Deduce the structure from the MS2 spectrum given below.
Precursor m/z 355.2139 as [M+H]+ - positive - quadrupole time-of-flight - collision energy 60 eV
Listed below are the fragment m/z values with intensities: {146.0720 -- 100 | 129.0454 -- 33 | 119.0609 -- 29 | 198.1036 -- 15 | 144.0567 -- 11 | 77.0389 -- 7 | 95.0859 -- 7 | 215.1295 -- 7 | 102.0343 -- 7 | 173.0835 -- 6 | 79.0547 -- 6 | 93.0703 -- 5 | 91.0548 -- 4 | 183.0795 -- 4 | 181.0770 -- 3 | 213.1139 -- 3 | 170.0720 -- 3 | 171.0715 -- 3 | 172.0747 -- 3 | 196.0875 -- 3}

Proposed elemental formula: C20H26N4O2. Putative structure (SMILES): O=C(CCC1CCOCC1)Nc1nc2ccccc2nc1N1CCCC1.
